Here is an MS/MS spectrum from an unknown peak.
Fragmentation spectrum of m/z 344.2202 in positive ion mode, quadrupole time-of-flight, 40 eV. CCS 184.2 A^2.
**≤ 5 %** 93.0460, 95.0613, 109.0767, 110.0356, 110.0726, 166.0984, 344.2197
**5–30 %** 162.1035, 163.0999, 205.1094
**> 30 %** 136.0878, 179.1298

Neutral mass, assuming [M+H]+: 344.2202 - 1.0073 = 343.2129 Da.
There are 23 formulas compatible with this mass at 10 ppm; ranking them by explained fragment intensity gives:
C14H26FN7O2 -0.8 ppm, 100%
C15H30N5O2P -2.3 ppm, 100%
C17H25N7O +2.5 ppm, 100%
C21H29NO3 -5.3 ppm, 97%
Tied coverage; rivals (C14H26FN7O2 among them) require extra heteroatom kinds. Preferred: C17H25N7O, +2.5 ppm, RDBE 9.
Fragment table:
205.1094 C10H13N4O+, loss of C7H13N3
179.1298 C9H15N4+, loss of C8H11N3O
162.1035 C9H12N3+, loss of C8H14N4O
136.0878 C7H10N3+, loss of C10H16N4O
110.0356 C4H4N3O+, loss of C13H22N4
Rough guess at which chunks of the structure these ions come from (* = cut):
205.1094 *C(=O)N1CCN(c2ccnc(C)n2)CC1
179.1298 *N1CCN(c2ccnc(C)n2)CC1
162.1035 *CCN(CC*)c1ccnc(C)n1
136.0878 *Nc1cnn(CC(C)C)c1
We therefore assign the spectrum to c1c(NC(=O)N2CCN(c3ccnc(C)n3)CC2)cnn1CC(C)C, a compound of formula C17H25N7O.
